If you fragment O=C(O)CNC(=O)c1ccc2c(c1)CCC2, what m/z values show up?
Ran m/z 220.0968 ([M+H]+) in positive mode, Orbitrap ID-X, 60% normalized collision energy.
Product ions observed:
91.054: 43 = C7H7+, 115.055: 100 = C9H7+, 116.062: 5 = C9H8+, 117.070: 15 = C9H9+, 135.081: 46, 145.065: 52 = C10H9O+
